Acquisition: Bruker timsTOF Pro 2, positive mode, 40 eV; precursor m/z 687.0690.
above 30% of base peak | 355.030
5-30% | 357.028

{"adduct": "[2M+Na]+", "formula": "C14H12N4O2S2", "precursor_ion": "C28H24N8NaO4S4+"}
